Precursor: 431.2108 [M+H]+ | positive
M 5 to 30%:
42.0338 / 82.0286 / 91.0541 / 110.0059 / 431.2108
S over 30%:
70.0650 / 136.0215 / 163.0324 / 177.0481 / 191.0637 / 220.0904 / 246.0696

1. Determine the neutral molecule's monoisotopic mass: 430.2039
2. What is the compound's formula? C22H30N4O3S
3. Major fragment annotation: 191.0637 C10H11N2S+, 163.0324 C8H7N2S+, 70.0650 C4H8N+
4. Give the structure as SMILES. CCOC(=O)C1CCC(CNC(=O)N2CCCn3nc(-c4cccs4)cc3C2)CC1
5. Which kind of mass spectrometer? Orbitrap ID-X, MSn scans merged into one pseudo-MS2
6. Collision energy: stepped or merged NCE 20/30/40/45/60
